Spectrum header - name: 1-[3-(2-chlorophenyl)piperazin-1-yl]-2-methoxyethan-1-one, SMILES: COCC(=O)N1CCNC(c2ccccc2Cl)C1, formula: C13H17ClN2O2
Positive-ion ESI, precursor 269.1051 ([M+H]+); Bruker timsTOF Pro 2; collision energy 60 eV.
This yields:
77.0393:383 91.0548:253 101.0391:333 102.0468:329 103.0547:511 115.0546:594 125.0156:624 130.0658:999 144.0813:282
